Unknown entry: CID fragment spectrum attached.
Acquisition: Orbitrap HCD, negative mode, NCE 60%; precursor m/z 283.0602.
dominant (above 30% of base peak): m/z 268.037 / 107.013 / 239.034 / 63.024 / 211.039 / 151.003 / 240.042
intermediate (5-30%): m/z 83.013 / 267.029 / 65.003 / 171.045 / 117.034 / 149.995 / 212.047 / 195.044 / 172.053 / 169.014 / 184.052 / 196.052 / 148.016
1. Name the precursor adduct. [M-H]-
2. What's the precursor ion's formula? C16H11O5-
3. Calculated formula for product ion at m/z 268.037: C15H8O5-
4. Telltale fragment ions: 151.003 = flavonoid A-ring RDA ion (1,3A-)
5. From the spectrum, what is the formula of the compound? C16H12O5
6. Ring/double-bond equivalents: 11
7. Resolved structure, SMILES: COc1ccc(-c2cc(=O)c3c(O)cc(O)cc3o2)cc1
8. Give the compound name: acacetin
9. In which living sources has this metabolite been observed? Ginkgo biloba, Carthamus tinctorius and others
